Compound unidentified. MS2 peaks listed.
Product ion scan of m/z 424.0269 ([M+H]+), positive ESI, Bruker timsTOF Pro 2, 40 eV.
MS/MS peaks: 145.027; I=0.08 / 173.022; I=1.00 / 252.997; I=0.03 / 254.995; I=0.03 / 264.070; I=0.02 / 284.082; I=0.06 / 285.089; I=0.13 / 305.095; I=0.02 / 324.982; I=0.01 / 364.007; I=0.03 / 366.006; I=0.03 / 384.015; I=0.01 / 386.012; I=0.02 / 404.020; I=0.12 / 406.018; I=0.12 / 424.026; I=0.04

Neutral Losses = FH (hydrogen fluoride) to 404.020
Formula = C18H13BrF3N3O
Rdbe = 12
Smiles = Cc1cc(NC(=O)c2ccccc2C(F)(F)F)n(-c2cccc(Br)c2)n1
